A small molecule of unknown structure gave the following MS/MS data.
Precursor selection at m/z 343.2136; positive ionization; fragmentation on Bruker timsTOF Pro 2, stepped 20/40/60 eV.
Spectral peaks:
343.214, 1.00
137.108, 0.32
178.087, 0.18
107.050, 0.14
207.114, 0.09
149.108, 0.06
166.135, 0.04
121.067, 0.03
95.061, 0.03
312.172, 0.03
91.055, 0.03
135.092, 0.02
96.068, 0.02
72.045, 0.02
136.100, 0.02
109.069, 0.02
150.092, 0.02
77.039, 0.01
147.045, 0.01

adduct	[M+H]+
formula	C19H26N4O2
smiles	C(Oc1ccccc1CNCC1CCCn2cc(C)nc21)C(=O)NC
